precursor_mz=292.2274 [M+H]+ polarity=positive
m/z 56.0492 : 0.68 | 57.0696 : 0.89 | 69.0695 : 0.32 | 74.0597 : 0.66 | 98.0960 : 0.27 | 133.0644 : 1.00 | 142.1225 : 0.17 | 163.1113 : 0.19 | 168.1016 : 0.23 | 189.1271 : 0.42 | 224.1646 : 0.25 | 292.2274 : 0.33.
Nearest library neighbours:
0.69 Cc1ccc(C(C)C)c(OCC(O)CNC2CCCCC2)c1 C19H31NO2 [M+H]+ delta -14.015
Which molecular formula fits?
C18H29NO2
Report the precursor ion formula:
C18H30NO2+
Note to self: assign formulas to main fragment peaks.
189.1271 C13H17O+, 133.0644 C9H9O+, 74.0597 C3H8NO+, 57.0696 C4H9+, 56.0492 C3H6N+
Structure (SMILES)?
CC(C)(C)c1ccc(OCC(O)CNC2CCCC2)cc1
Compound:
1-(4-tert-butylphenoxy)-3-(cyclopentylamino)propan-2-ol
Instrument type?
Orbitrap ID-X
Which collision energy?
NCE 45%
